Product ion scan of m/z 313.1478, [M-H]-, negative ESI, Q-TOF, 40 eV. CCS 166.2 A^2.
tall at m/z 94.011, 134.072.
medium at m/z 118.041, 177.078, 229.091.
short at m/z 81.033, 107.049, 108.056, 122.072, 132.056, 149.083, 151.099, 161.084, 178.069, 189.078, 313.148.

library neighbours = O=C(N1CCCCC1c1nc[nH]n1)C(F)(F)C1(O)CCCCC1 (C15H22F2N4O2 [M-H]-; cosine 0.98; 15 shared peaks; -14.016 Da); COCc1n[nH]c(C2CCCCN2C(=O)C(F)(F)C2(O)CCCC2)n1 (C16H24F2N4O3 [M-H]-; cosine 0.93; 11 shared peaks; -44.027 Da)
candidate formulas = C14H20F2N4O2 (-1.1 ppm), C14H25F3O2S (+7.5 ppm), C12H28ClN2O3P (+7.9 ppm); 34 CHNOPSFCl formulas within 10 ppm
formula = C14H20F2N4O2
fragments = 229.091 C9H11F2N4O-, 178.069 C7H10F2NO2-, 177.078 C8H9N4O-, 151.099 C7H11N4-, 149.083 C7H9N4-, 134.072 C7H8N3-, 118.041 C6H4N3-, 94.011 C2H2F2NO-
smiles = O=C(N1CCCCC1c1nc[nH]n1)C(F)(F)C1(O)CCCC1
